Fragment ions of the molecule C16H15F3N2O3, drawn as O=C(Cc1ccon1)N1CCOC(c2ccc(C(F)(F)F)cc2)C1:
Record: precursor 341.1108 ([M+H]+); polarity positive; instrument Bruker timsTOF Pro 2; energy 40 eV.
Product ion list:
82.0293 Th, 463 C4H4NO+; 109.0398 Th, 127 C5H5N2O+; 110.0239 Th, 160 C5H4NO2+; 130.0660 Th, 96; 133.0454 Th, 135; 145.0889 Th, 101 C10H11N+; 153.0517 Th, 133; 154.0502 Th, 99 C7H8NO3+; 159.0420 Th, 298 C8H6F3+; 165.0515 Th, 209 C10H7F2+; 166.0482 Th, 114; 173.0578 Th, 98 C9H8F3+; 177.0517 Th, 357 C8H8F3O+; 185.0578 Th, 158 C10H8F3+; 187.0628 Th, 134 C11H9NO2+; 188.0688 Th, 279 C9H9F3N+; 212.0689 Th, 152 C11H9F3N+; 214.0846 Th, 815 C11H11F3N+; 232.0949 Th, 1000 C11H13F3NO+; 323.1014 Th, 139 C16H14F3N2O2+
CCS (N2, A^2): 177.2
